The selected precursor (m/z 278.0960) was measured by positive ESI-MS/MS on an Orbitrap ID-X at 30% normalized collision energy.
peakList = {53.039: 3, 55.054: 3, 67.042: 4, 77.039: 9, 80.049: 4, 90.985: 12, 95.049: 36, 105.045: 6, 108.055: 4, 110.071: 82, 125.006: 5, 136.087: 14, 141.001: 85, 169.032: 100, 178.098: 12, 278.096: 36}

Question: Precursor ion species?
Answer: [M+H]+
Question: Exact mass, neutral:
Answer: 277.0885
Question: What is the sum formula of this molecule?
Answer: C13H15N3O2S
Question: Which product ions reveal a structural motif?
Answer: 77.039 = phenyl
Question: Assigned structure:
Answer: C(Cn1cc(C2CC2)nn1)S(=O)(=O)c1ccccc1
Question: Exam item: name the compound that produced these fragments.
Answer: 1-[2-(benzenesulfonyl)ethyl]-4-cyclopropyl-1H-1,2,3-triazole
